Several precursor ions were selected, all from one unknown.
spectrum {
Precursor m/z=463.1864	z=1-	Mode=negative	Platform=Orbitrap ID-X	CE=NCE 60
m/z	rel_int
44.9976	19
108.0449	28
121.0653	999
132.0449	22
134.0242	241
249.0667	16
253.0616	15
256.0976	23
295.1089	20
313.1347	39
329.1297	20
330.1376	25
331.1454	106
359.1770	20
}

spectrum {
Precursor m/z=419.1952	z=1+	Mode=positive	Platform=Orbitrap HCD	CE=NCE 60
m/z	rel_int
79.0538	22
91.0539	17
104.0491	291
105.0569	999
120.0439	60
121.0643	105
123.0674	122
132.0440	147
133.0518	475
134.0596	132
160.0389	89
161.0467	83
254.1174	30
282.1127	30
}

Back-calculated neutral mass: 418.1882 from 463.1864 as [M+HCOO]-; 418.1879 from 419.1952 as [M+H]+.
formula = C25H26N2O4
fragments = from the [M+H]+ precursor, 134.0596 C8H8NO+, 133.0518 C8H7NO+, 132.0440 C8H6NO+, 105.0569 C7H7N+, 104.0491 C7H6N+
smiles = CCOc1ccccc1NC(=O)c1cccc(NC(=O)COc2c(C)cccc2C)c1
